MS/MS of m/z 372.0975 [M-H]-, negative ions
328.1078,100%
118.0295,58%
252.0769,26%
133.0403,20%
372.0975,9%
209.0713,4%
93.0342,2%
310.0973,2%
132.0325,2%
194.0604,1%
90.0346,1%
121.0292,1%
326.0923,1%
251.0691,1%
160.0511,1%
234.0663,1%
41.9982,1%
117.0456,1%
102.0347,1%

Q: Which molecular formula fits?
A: C21H15N3O4
Q: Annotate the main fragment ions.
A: 328.1078 C20H14N3O2-; 252.0769 C14H10N3O2-
Q: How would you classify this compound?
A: Azoles / Triazoles
Q: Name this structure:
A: Deferasirox
Q: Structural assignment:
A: c1(-c2ccccc2O)nc(-c2ccccc2O)n(-c2ccc(C(=O)O)cc2)n1
Q: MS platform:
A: Orbitrap ID-X, MSn scans merged into one pseudo-MS2
Q: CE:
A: merged NCE 20/30/40/60
